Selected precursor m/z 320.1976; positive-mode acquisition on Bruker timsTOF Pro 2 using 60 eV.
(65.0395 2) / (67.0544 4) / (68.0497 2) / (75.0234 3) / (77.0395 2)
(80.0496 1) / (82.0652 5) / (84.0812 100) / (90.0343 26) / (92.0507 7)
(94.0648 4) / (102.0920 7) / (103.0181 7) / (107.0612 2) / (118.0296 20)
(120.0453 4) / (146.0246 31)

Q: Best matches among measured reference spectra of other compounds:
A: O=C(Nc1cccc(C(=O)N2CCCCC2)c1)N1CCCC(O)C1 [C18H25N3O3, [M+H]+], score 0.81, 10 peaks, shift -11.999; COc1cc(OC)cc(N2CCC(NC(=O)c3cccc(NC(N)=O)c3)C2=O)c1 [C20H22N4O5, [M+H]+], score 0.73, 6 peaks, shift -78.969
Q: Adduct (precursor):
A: [M+H]+
Q: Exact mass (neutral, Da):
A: 319.1896
Q: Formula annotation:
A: C17H25N3O3
Q: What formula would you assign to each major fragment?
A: 146.0246 C8H4NO2+; 118.0296 C7H4NO+; 92.0507 C6H6N+; 90.0343 C6H4N+; 84.0812 C5H10N+
Q: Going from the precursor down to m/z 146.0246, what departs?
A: C9H22N2O
Q: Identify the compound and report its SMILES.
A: CC(C)(C)NC(=O)c1cccc(NC(=O)N2CCCC(O)C2)c1
Q: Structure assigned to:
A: N-[3-(tert-butylcarbamoyl)phenyl]-3-hydroxypiperidine-1-carboxamide
